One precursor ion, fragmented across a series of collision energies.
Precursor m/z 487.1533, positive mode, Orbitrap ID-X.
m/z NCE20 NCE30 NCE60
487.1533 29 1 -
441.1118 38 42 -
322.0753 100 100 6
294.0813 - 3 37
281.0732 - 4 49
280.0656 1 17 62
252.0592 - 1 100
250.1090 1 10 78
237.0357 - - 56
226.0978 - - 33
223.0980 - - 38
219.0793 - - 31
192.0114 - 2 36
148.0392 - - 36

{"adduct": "[M+H]+", "fragments": "441.1118 C23H17N6O2S+; 322.0753 C16H12N5OS+; 294.0813 C15H12N5S+; 280.0656 C14H10N5S+; 250.1090 C14H12N5+; 192.0114 C9H6NO2S+; 148.0392 C8H6NO2+", "formula": "C25H22N6O3S", "smiles": "n1nc2c3cc(-c4ccc(C)cc4)nn3ccn2c1SCC(=O)Nc1ccccc1C(=O)OCC"}
